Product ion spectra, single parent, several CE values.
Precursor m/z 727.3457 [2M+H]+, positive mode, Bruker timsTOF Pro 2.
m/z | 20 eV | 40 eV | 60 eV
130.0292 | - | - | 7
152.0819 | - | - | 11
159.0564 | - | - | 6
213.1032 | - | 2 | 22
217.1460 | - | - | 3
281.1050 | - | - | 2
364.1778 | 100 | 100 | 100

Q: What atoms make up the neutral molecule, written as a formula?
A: C20H21N5O2
Q: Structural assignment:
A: N#Cc1ccccc1C(=O)N1CCCC(n2ncc(N3CCC3)cc2=O)C1
